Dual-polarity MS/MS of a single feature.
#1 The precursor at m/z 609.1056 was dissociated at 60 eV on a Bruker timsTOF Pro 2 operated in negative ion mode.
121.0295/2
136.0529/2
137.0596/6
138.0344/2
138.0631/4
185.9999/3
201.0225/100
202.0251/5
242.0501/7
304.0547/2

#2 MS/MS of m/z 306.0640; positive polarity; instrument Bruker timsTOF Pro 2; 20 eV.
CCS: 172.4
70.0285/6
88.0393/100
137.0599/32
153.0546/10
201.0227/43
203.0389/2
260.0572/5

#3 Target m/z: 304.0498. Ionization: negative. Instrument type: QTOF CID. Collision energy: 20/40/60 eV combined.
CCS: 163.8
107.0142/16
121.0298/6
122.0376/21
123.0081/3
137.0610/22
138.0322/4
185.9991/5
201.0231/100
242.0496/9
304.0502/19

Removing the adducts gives 305.0564 from 609.1056 as [2M-H]-, 305.0567 from 306.0640 as [M+H]+, 305.0571 from 304.0498 as [M-H]-.
- MolecularFormula: C11H15NO7S
- Main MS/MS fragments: from the [M-H]- precursor, 242.0496 C10H12NO4S-; 201.0231 C8H9O4S-; 137.0610 C8H9O2-; 122.0376 C7H6O2-; 121.0298 C7H5O2-
- Structure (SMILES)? COc1ccc(S(=O)(=O)NC(CO)C(=O)O)cc1OC
- Name: 2-(3,4-dimethoxybenzenesulfonamido)-3-hydroxypropanoic acid
